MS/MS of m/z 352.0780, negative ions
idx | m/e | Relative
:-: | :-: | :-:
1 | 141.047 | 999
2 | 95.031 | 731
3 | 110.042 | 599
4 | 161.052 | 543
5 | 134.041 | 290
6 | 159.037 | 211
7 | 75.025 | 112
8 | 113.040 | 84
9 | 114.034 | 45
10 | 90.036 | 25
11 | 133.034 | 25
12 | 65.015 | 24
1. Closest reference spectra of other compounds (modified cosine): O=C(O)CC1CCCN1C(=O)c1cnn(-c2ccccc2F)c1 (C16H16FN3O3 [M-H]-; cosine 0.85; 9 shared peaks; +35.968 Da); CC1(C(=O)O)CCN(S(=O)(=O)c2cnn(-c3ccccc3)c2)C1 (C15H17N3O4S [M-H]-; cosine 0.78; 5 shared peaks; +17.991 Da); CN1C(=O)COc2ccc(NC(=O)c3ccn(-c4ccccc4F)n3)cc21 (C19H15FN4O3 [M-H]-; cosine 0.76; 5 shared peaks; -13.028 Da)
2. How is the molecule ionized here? [M-H]-
3. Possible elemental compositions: C16H12FN7S (-1.7 ppm), C15H16FN3O4S (+2.0 ppm), C18H15F4NS (-2.4 ppm), C8H19ClF2N5O4P (+6.1 ppm); 102 CHNOPSFCl formulas within 10 ppm
4. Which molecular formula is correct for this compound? C15H16FN3O4S
5. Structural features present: carboxylic acid; sulfonamide; benzene ring; piperidine; pyrazole; aryl fluoride
6. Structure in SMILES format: N1(S(=O)(=O)c2cnn(-c3ccccc3F)c2)CCCCC1C(=O)O
7. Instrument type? Bruker timsTOF Pro 2
8. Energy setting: 60 eV
9. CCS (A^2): 175.7
